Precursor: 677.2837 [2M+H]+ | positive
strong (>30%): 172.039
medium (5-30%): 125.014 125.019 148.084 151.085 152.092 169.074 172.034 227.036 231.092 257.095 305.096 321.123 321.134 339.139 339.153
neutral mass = 338.1379
formula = C18H18N4O3
fragments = 321.134 C18H17N4O2+, 172.039 C10H6NO2+, 151.085 C8H11N2O+
groups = amide; benzene ring; pyridine; pyrazole
smiles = c1ccc2nc(O)cc(C(=O)NC3CCOC3c3ccnn3C)c2c1
instrument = Bruker timsTOF Pro 2
collision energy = 60 eV
ccs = 244.5
